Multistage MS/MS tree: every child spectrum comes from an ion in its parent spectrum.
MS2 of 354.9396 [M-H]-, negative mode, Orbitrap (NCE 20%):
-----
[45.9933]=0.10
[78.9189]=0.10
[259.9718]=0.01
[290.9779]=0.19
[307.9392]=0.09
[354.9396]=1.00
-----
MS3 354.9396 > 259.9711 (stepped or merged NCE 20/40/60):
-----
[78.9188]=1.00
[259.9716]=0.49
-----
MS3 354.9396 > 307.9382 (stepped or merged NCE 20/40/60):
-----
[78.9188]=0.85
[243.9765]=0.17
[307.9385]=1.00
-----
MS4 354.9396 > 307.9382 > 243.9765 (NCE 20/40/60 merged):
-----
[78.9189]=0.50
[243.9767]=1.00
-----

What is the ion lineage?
C12H8BrN2O4S- -(HNO2)-> C12H7BrNO2S-
- What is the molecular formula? C12H9BrN2O4S
- In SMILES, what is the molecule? O=[N+]([O-])c1ccccc1S(=O)(=O)Nc1ccc(Br)cc1
